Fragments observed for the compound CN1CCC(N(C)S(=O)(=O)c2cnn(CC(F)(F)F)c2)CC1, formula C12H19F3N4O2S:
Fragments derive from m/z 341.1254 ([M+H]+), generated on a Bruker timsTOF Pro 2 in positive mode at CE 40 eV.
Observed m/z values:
98.0974 | 100 <C6H12N+> / 70.0660 | 5 <C4H8N+> / 96.0815 | 4 <C6H10N+>
Collision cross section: 171.5
